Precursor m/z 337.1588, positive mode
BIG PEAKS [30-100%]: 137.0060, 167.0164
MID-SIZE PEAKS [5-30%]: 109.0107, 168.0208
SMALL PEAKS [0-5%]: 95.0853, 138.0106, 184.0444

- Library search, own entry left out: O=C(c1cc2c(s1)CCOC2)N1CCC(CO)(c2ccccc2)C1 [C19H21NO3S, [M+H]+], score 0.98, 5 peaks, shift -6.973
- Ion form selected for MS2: [M+H]+
- Candidate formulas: C17H24N2O3S (+2.3 ppm), C14H22F6O2 (-2.6 ppm), C10H18F6N6 (+5.4 ppm), C17H21FN2O4 (+8.9 ppm), C16H23F3O4 (-9.9 ppm); 51 CHNOPSFCl formulas within 10 ppm
- Write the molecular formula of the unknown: C17H24N2O3S
- Which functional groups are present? amide, lactam, thiophene
- What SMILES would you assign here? CC(C)(C)C1NC(=O)CCC1NC(=O)c1cc2c(s1)CCOC2
- Which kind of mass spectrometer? Bruker timsTOF Pro 2
- Which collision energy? 40 eV
- CCS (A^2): 187.8
